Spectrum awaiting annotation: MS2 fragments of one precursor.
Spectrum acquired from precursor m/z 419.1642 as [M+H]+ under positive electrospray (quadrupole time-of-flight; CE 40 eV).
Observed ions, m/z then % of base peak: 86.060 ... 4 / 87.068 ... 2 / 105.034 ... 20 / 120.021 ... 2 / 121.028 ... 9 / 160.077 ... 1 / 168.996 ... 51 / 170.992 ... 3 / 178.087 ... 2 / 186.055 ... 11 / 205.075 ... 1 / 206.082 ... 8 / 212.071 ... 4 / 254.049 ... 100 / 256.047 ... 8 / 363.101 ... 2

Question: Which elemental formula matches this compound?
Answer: C21H26N2O5S
Question: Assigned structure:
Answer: CC(C)(C)c1ccc(O)c(NC(=O)c2cccc(S(=O)(=O)N3CCOCC3)c2)c1
